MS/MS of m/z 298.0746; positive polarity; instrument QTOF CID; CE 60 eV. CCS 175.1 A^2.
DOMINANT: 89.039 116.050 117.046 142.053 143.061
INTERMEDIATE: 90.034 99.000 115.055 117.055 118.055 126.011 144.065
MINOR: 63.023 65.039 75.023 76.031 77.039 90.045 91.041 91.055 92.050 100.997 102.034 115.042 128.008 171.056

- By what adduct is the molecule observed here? [M+H]+
- So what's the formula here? C16H12ClN3O
- Annotated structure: O=C(Nc1ccccc1Cl)c1cccc(-n2cccn2)c1
- Which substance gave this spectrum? N-(2-chlorophenyl)-3-(1H-pyrazol-1-yl)benzamide
